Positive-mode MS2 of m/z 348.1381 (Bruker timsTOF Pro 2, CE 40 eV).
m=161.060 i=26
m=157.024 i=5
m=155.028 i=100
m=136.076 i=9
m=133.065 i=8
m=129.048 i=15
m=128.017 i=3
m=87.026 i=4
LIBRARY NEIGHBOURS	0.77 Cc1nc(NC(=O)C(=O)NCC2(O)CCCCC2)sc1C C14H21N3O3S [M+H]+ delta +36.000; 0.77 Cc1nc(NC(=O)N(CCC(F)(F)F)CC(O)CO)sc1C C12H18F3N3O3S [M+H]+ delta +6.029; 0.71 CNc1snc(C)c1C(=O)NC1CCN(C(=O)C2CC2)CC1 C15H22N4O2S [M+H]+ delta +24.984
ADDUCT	[M+H]+
FORMULA	C17H21N3O3S
GROUPS	amide, methoxy, benzene ring, thiazole
SMILES	COc1ccc(C(CC(=O)Nc2nc(C)c(C)s2)NC(C)=O)cc1
